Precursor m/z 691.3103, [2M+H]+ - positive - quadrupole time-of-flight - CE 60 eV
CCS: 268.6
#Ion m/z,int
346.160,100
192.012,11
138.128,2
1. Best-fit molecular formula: C18H23N3O2S
2. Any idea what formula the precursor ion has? C36H47N6O4S2+
3. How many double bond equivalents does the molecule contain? 9
4. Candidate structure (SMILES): Cc1nc(-c2cc(C(=O)N3CCC4(CCN(C)CC4)C3)co2)cs1
5. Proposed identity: 8-methyl-2-[5-(2-methyl-1,3-thiazol-4-yl)furan-3-carbonyl]-2,8-diazaspiro[4.5]decane
